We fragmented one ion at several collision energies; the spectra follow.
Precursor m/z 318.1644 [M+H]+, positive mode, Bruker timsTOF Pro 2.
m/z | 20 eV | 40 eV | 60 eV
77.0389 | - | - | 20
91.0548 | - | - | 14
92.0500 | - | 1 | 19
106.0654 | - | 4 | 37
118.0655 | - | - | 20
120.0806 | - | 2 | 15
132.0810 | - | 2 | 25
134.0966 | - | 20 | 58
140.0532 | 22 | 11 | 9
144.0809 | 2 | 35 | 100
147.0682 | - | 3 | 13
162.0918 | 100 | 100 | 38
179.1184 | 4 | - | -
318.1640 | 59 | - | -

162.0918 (C10H12NO+) dominates at low energy and 144.0809 (C10H10N+) at high energy.
fragments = 162.0918 C10H12NO+; 147.0682 C9H9NO+; 144.0809 C10H10N+; 140.0532 C7H10NS+; 134.0966 C9H12N+; 132.0810 C9H10N+; 120.0806 C8H10N+; 118.0655 C8H8N+
formula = C17H23N3OS
smiles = CCc1cnc(CCNC(=O)c2ccc(C)nc2C(C)C)s1
name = N-[2-(5-ethyl-1,3-thiazol-2-yl)ethyl]-6-methyl-2-(propan-2-yl)pyridine-3-carboxamide
